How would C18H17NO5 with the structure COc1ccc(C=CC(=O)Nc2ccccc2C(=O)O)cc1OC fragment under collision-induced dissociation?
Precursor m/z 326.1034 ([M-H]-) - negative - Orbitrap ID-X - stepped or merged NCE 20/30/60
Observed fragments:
> 30 %:
326.1021 [C18H16NO5-] 282.1125 [C17H16NO3-] 266.0811 [C16H12NO3-] 251.0579 [C15H9NO3-]
5–30 %:
223.0631 144.0452 [C9H6NO-] 133.0292 [C8H5O2-] 254.1177 [C16H16NO2-] 238.0865 [C15H12NO2-] 92.0502 [C6H6N-] 267.0891 [C16H13NO3-] 239.0944
